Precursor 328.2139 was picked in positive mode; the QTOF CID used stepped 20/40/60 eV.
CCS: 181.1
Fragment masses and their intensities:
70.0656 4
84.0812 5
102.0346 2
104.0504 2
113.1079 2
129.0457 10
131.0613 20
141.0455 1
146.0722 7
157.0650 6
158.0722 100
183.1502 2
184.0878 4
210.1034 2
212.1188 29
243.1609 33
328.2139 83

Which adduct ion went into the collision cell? [M+H]+
Annotate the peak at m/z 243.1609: C14H19N4+
Going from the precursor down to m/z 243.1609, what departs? C4H7NO
Indicative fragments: 84.0812 = tetrahydropyridinium (piperidine type)
Determine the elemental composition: C18H25N5O
Count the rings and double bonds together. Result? 9
Contained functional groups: aniline nitrogen, urea, benzene ring, piperidine, pyrimidine
2D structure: CC(C)NC(=O)N(C)C1CCN(c2ncnc3ccccc23)CC1
